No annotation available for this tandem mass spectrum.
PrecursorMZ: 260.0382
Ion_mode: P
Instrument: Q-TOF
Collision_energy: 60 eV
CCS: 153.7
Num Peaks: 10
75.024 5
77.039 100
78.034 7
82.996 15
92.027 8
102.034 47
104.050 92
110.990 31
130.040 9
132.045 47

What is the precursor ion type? [M+H]+
Calc. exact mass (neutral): 259.0303
Best-matching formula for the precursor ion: C13H10NO3S+
MS2 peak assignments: 132.045 C8H6NO+, 104.050 C7H6N+, 77.039 C6H5+
Which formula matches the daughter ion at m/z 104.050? C7H6N+
Neutral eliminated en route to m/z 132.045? C5H4O2S
Substructure-indicative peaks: 77.039 = phenyl
Elemental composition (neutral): C13H9NO3S
Unsaturation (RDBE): 10
Groups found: ester; benzene ring; thiophene
Which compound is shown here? (1,3-benzoxazol-2-yl)methyl thiophene-3-carboxylate
Top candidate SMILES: O=C(OCc1nc2ccccc2o1)c1ccsc1
